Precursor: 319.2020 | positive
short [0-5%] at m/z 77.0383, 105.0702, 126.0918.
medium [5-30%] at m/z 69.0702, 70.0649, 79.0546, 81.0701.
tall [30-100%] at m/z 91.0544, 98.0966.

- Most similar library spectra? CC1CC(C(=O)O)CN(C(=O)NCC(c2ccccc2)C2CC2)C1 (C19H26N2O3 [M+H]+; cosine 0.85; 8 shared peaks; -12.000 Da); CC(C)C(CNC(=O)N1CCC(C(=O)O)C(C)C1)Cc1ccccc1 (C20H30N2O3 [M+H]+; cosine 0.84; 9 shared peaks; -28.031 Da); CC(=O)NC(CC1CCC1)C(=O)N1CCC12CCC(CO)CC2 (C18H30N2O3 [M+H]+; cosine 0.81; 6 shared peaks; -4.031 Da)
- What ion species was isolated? [M+H]+
- Neutral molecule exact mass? 318.1943
- What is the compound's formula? C18H26N2O3
- What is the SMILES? CC1CC(C(=O)O)CN(C(=O)NCC(C)(C)c2ccccc2)C1
- Name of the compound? 5-methyl-1-[(2-methyl-2-phenylpropyl)carbamoyl]piperidine-3-carboxylic acid
- MS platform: Bruker timsTOF Pro 2
- Which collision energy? 60 eV
- CCS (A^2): 171.2
